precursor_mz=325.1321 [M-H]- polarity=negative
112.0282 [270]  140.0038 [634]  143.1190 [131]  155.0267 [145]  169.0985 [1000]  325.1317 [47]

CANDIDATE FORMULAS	C16H23ClN2O3 (-1.1 ppm), C14H24F2O4S (+9.3 ppm), C16H23ClF4 (-9.4 ppm); 44 CHNOPSFCl formulas within 10 ppm
FORMULA	C16H23ClN2O3
FRAGMENTS	169.0985 C8H13N2O2-, 140.0038 C7H5ClO-, 112.0282 C4H4N2O2-
RDBE	6
GROUPS	amide; methoxy; benzene ring; aryl chloride
SMILES	CNC(=O)C(CC(C)C)NC(=O)Cc1ccc(OC)cc1Cl
NAME	2-[2-(2-chloro-4-methoxyphenyl)acetamido]-N,4-dimethylpentanamide
INSTRUMENT	Bruker timsTOF Pro 2
COLLISION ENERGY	stepped 20/40/60 eV
CCS	181.8
